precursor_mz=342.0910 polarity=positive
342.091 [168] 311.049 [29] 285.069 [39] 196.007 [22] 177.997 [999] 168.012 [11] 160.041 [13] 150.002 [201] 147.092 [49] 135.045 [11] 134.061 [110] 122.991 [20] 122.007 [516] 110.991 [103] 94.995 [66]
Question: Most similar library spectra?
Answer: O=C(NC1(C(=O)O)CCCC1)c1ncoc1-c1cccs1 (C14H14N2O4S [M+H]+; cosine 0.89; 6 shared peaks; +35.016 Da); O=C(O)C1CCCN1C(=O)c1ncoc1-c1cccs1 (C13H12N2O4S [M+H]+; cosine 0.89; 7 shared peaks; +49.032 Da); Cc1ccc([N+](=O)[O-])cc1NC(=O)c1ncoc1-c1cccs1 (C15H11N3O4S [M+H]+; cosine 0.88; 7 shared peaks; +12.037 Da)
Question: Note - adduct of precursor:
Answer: [M+H]+
Question: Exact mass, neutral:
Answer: 341.0834
Question: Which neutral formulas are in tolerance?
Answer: C17H15N3O3S (+0.9 ppm), C14H16FN3O4S (-2.4 ppm), C16H18Cl2FN3 (-7.2 ppm); 85 CHNOPSFCl formulas within 10 ppm
Question: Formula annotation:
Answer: C17H15N3O3S
Question: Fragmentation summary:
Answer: 285.069 C15H13N2O2S+; 177.997 C8H4NO2S+; 150.002 C7H4NOS+; 147.092 C9H11N2+; 134.061 C8H8NO+; 122.007 C6H4NS+
Question: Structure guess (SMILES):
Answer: O=C(NC)c1ccc(NC(=O)c2ncoc2-c2cccs2)c(C)c1
Question: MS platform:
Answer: Bruker timsTOF Pro 2
Question: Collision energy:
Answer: stepped 20/40/60 eV
Question: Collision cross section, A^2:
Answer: 185.4
